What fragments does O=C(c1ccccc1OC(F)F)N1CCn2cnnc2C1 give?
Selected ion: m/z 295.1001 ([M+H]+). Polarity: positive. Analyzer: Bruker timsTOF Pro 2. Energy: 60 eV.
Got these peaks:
72.0251 5
74.0161 9
75.0236 22
77.0392 4
93.0342 4
95.0297 100 C6H4F+
121.0288 14 C7H5O2+
123.0268 38
171.0261 2 C8H5F2O2+
